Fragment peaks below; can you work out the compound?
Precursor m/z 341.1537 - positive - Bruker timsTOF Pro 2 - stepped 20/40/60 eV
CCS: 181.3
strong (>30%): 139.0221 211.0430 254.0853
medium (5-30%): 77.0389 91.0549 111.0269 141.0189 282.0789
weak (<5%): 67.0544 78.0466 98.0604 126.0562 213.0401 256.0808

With [M+H]+ as the ion type, we get M = 341.1537 - 1.0073 = 340.1464.
For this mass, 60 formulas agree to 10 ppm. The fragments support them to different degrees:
C13H25FN2O5S -1.2 ppm, 92%
C14H18F2N6O2 +1.5 ppm, 92%
C16H24N2O4S +2.2 ppm, 98%
C12H24N2O9 -5.2 ppm, 88%
C13H22F2N2O6 +5.4 ppm, 82%
The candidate C16H24N2O4S wins on explained fragment intensity; error +2.2 ppm, RDBE 6.
Fragment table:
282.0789 C13H16NO4S+, loss of C3H9N
254.0853 C12H16NO3S+, loss of C4H9NO
211.0430 C10H11O3S+, loss of C6H14N2O
139.0221 C7H7OS+, loss of C9H18N2O3
111.0269 C6H7S+, loss of C10H18N2O4
91.0549 C7H7+, loss of C9H18N2O4S
77.0389 C6H5+, loss of C10H20N2O4S; phenyl
Candidate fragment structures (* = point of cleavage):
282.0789 *C(=O)C(C)NC(=O)CCS(=O)(=O)c1ccc(C)cc1
254.0853 *C(C)NC(=O)CCS(=O)(=O)c1ccc(C)cc1
211.0430 *C(=O)CCS(=O)(=O)c1ccc(C)cc1
91.0549 *c1ccc(C)cc1
Hence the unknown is CCCNC(=O)C(C)NC(=O)CCS(=O)(=O)c1ccc(C)cc1, corresponding to C16H24N2O4S.
